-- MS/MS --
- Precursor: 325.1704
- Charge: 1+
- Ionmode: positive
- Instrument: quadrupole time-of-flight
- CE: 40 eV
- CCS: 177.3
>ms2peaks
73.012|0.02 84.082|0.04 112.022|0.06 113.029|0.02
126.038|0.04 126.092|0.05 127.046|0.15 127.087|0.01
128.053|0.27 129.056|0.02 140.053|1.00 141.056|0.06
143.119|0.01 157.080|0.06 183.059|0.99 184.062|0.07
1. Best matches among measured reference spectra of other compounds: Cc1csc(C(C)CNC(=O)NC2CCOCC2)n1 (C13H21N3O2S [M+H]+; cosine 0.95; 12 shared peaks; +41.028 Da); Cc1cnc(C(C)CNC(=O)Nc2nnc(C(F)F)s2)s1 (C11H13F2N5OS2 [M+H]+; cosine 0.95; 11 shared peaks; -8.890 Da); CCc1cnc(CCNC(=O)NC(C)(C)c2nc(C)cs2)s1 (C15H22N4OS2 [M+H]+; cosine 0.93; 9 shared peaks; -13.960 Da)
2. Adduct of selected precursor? [M+H]+
3. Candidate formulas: C15H30ClO3P (+3.1 ppm), C15H24N4O2S (+3.5 ppm), C17H25ClN2O2 (+8.2 ppm); 31 CHNOPSFCl formulas within 10 ppm
4. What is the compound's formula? C15H24N4O2S
5. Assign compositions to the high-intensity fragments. 183.059 C8H11N2OS+; 140.053 C7H10NS+; 128.053 C6H10NS+
6. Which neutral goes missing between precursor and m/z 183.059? C7H14N2O
7. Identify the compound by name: 1-(1-acetylpiperidin-4-yl)-3-[2-(4-methyl-1,3-thiazol-2-yl)propyl]urea
8. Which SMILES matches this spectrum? CC(=O)N1CCC(NC(=O)NCC(C)c2nc(C)cs2)CC1
